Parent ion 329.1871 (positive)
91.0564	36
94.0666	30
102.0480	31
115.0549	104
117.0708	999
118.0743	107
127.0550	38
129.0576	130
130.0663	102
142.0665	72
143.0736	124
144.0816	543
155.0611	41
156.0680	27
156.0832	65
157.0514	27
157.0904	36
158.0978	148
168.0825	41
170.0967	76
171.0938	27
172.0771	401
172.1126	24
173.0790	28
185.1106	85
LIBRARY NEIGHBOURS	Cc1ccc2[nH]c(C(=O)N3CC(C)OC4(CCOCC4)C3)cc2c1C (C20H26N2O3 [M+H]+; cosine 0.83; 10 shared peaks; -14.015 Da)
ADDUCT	[M+H]+
FORMULA	C19H24N2O3
FRAGMENTS	185.1106 C12H13N2+; 172.0771 C11H10NO+; 144.0816 C10H10N+; 143.0736 C10H9N+; 142.0665 C10H8N+; 130.0663 C9H8N+; 129.0576 C9H7N+; 115.0549 C9H7+
NAME	rac-2-[(4aR,7aS)-2,2-dimethyl-hexahydro-2H-furo[3,4-b][1,4]oxazine-4-carbonyl]-4-ethyl-1H-indole
SMILES	CCc1cccc2[nH]c(C(=O)N3CC(C)(C)OC4COCC43)cc12
INSTRUMENT	Bruker timsTOF Pro 2
COLLISION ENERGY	60 eV
